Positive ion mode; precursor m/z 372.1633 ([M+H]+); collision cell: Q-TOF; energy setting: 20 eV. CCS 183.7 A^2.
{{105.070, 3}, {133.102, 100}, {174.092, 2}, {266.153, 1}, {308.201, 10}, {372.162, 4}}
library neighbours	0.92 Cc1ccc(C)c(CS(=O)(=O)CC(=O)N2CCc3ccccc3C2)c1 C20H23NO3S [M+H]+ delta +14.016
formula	C21H25NO3S
fragments	133.102 C10H13+; 105.070 C8H9+
smiles	CC(C)c1ccc(CS(=O)(=O)CC(=O)N2CCc3ccccc3C2)cc1
